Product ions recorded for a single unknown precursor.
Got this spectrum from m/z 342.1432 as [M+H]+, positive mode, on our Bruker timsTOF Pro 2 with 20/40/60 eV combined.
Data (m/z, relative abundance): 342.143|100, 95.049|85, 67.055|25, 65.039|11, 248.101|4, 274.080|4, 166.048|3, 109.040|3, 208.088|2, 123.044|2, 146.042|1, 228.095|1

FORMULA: C16H18F3N3O2
GROUPS: amide; pyrrolidine; trifluoromethyl; alkyne
SMILES: CC(C)C#CC(=O)N1CCC(c2nc(C3CC3)no2)(C(F)(F)F)C1
